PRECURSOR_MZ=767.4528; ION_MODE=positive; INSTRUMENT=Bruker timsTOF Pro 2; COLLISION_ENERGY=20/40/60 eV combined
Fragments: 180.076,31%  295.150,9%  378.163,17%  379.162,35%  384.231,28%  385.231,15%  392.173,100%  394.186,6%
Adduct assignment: [2M+H]+
Neutral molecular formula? C22H29N3O3
Does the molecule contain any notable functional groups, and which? amide; methoxy; tertiary amine; benzene ring; pyridine
Enter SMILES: C(=O)(NCC1(OC)CCOCC1)c1c2c(nc3ccccc13)CCN(CC)C2
